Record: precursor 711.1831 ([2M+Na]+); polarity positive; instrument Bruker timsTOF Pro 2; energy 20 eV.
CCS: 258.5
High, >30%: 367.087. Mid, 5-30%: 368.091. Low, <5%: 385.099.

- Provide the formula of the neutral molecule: C18H14F2N2O3
